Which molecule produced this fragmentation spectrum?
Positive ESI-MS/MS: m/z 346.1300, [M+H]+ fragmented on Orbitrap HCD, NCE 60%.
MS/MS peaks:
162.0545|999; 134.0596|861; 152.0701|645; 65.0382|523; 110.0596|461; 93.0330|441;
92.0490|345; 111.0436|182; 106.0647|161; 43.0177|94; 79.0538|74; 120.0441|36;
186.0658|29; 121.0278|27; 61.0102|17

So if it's [M+H]+, the molecule itself is 346.1300 - 1.0073 = 345.1227 Da.
Of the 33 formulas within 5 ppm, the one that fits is C19H15N5O2 (+0.4 ppm, RDBE 15).
Top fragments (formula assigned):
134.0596 C8H8NO+, loss of C11H8N4O
120.0441 C7H6NO+, loss of C12H10N4O
106.0647 C7H8N+, loss of C12H8N4O2
92.0490 C6H6N+, loss of C13H10N4O2
79.0538 C6H7+, loss of C13H9N5O2
43.0177 C2H3O+, loss of C17H13N5O
Possible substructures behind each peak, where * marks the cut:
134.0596 *c1cccc(NC(C)=O)c1
120.0441 *C(=O)Nc1cccc(*)c1
92.0490 *Nc1cccc(*)c1
The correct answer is N-(3-{3-[3-(1H-PYRAZOL-5-YL)PHENYL]-1,2,4-OXADIAZOL-5-YL}PHENYL)ACETAMIDE, C19H15N5O2, SMILES CC(=O)Nc1cccc(-c2nc(-c3cccc(-c4ccn[nH]4)c3)no2)c1.
